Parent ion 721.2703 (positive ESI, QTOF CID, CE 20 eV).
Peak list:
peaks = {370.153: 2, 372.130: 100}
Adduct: [2M+Na]+
Formula: C18H18F3N3O
